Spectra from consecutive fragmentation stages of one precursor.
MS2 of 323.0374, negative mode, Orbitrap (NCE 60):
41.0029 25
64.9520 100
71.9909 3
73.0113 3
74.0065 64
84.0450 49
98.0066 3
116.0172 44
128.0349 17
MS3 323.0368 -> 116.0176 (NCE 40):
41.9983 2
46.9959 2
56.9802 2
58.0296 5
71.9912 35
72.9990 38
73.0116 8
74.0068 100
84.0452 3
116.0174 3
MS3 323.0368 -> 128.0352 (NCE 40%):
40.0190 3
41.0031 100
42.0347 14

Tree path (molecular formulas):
C10H15N2O6S2- -(C6H9NO5S)-> C4H6NOS-
C10H15N2O6S2- -(C5H9NO3S2)-> C5H6NO3-
PRECURSOR_TYPE: [M-H]-. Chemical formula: C10H16N2O6S2. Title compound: N,N'-Diacetyl-L-cystine. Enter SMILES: CC(=O)NC(CSSCC(NC(C)=O)C(=O)O)C(=O)O.
